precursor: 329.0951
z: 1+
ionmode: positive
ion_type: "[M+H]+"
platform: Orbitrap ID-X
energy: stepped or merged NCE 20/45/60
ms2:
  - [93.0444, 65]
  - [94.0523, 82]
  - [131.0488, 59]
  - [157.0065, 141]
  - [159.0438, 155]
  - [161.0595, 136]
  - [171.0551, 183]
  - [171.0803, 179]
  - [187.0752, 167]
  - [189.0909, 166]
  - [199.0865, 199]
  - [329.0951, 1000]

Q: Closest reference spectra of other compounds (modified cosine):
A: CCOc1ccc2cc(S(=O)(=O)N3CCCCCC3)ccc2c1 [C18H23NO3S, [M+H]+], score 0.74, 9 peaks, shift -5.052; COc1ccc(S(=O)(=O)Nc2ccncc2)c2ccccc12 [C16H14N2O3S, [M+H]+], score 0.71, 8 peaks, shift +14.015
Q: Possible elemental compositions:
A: C17H16N2O3S (-1.0 ppm), C17H13F5O (-2.5 ppm), C7H12ClF3N10 (-2.7 ppm); 41 CHNOPSFCl formulas within 5 ppm
Q: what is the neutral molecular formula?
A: C17H16N2O3S
Q: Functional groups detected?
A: sulfonamide; benzene ring; pyridine
Q: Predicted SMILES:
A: CCOc1ccc2cc(S(=O)(=O)Nc3ccncc3)ccc2c1
